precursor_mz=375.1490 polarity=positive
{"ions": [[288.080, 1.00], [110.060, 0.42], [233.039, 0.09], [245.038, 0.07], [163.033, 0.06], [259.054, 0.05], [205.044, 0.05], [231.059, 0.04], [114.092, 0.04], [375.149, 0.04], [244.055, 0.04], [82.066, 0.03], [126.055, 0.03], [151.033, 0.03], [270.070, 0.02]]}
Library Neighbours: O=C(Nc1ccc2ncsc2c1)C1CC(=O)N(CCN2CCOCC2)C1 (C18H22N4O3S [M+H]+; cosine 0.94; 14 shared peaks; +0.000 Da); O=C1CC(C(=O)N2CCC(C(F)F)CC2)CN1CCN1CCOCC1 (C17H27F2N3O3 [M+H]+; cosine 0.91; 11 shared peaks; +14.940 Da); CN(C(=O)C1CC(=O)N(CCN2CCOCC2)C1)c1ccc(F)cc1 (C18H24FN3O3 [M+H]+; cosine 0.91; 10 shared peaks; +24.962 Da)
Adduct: [M+H]+
Candidate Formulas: C18H22N4O3S (+1.2 ppm), C21H18F4N2 (+3.0 ppm), C15H21ClF2N6O (-4.3 ppm), C18H22F4N2S (-6.0 ppm); 103 CHNOPSFCl formulas within 10 ppm
Formula: C18H22N4O3S
Smiles: O=C(Nc1ccc2scnc2c1)C1CC(=O)N(CCN2CCOCC2)C1
Name: N-(1,3-benzothiazol-5-yl)-1-[2-(morpholin-4-yl)ethyl]-5-oxopyrrolidine-3-carboxamide
Instrument: Bruker timsTOF Pro 2
Collision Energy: 40 eV
Ccs: 187.4
